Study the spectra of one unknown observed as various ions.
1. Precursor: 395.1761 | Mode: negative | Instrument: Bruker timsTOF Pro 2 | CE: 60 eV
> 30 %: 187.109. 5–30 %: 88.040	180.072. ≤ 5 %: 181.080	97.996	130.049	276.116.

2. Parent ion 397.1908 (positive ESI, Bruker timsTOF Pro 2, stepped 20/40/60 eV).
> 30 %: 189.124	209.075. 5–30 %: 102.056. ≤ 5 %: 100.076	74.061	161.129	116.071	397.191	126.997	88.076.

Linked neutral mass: 396.1834 from 395.1761 as [M-H]-; 396.1835 from 397.1908 as [M+H]+
Neutral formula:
C18H28N4O4S
Annotate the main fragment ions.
from the [M-H]- precursor, 187.109 C8H15N2O3-; 180.072 C9H12N2S-; 88.040 C3H6NO2-
Q: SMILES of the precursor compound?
CN(CC(=O)O)CC1CN(C(=O)Nc2ncc(C3CCCCC3)s2)CCO1
